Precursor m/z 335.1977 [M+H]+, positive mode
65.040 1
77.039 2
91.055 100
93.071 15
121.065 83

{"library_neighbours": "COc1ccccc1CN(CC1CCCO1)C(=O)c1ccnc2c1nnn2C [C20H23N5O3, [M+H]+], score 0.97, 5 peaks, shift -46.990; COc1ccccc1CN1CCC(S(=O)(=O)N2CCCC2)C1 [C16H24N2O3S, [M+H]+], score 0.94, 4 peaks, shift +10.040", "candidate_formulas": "C11H23F5N6 (0.0 ppm), C18H26N2O4 (+3.5 ppm), C18H26F4O (-4.7 ppm), C13H27ClN6O2 (+6.0 ppm), C9H25F3N8S (+8.8 ppm); 29 CHNOPSFCl formulas within 10 ppm", "formula": "C18H26N2O4", "fragments": "121.065 C8H9O+, 93.071 C7H9+, 91.055 C7H7+", "name": "N-[(2-methoxyphenyl)methyl]-N-[(oxolan-2-yl)methyl]morpholine-2-carboxamide", "smiles": "COc1ccccc1CN(CC1CCCO1)C(=O)C1CNCCO1", "instrument": "Bruker timsTOF Pro 2", "collision_energy": "40 eV", "ccs": "181.1"}
